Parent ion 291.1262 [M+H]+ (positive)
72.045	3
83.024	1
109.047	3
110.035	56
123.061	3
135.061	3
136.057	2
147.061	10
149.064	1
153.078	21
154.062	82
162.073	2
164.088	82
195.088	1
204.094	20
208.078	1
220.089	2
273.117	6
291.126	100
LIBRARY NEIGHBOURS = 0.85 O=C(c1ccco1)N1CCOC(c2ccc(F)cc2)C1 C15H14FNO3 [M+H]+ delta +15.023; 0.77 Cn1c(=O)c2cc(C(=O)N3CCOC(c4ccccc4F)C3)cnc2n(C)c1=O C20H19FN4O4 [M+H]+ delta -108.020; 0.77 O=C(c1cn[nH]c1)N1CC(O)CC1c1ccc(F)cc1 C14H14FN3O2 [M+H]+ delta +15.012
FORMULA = C14H15FN4O2
DIAGNOSTIC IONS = 109.047 = fluorobenzyl
SMILES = Cn1ncc(C(=O)N2CCOC(c3ccccc3F)C2)n1
INSTRUMENT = Bruker timsTOF Pro 2
COLLISION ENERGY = 20 eV
CCS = 162.9
